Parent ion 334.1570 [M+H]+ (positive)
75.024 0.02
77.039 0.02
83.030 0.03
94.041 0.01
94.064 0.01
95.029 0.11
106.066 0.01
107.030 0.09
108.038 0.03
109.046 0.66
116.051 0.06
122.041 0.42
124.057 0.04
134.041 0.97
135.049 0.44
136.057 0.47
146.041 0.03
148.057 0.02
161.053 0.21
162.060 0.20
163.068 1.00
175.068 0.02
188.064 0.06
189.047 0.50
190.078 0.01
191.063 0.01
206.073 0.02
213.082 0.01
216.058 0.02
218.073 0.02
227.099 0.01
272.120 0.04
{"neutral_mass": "333.1489", "formula": "C17H20FN3O3", "diagnostic_ions": "109.046 = fluorobenzyl", "groups": "amide, methoxy, benzene ring, imidazole, aryl fluoride", "smiles": "COC1(CNC(=O)c2cncn2-c2ccc(F)cc2)CCOCC1", "instrument": "Bruker timsTOF Pro 2", "collision_energy": "60 eV", "ccs": "180.6"}
